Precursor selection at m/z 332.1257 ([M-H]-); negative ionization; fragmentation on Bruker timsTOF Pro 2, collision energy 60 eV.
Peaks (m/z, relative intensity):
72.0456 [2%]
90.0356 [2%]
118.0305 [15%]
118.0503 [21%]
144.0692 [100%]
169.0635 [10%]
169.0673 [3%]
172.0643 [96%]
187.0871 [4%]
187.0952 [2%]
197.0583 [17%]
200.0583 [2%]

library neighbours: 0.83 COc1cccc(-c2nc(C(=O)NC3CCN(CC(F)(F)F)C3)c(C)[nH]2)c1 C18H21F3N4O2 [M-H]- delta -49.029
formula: C16H19N3O5
rdbe: 9
smiles: COc1cccc(-c2nc(C(=O)NCC(C)(O)C(=O)O)c(C)[nH]2)c1
name: 2-hydroxy-3-{[2-(3-methoxyphenyl)-5-methyl-1H-imidazol-4-yl]formamido}-2-methylpropanoic acid
